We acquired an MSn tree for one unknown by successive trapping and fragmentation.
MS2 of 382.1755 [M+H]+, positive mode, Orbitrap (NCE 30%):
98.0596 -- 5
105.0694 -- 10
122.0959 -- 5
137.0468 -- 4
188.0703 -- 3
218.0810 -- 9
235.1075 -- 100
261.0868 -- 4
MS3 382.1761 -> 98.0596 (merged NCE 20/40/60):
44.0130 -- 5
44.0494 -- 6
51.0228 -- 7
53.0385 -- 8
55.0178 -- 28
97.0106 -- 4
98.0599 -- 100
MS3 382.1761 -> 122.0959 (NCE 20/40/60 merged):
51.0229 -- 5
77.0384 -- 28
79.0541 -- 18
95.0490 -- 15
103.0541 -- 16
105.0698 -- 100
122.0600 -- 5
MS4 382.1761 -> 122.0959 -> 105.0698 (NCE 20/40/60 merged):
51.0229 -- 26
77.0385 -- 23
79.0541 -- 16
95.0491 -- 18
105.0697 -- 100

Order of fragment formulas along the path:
C21H24N3O4+ -(C16H16N2O3)-> C5H8NO+
C21H24N3O4+ -(C13H12N2O4)-> C8H12N+ -(H3N)-> C8H9+
- Formula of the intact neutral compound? C21H23N3O4
- What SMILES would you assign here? O=C(NCCc1ccccc1)NCC1CC(=O)N(c2ccc3c(c2)OCO3)C1
